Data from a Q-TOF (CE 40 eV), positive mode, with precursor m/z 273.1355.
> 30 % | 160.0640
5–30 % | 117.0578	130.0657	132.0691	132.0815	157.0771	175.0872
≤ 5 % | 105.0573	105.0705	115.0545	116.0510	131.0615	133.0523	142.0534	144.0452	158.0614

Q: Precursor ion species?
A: [M+H]+
Q: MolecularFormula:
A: C14H16N4O2
Q: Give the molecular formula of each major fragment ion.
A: 175.0872 C10H11N2O+, 160.0640 C9H8N2O+, 157.0771 C10H9N2+, 132.0815 C9H10N+, 132.0691 C8H8N2+, 130.0657 C9H8N+, 117.0578 C8H7N+, 105.0705 C8H9+
Q: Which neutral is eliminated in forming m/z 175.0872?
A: C4H6N2O
Q: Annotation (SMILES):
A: CCc1noc(CNc2cccc3c2CCNC3=O)n1
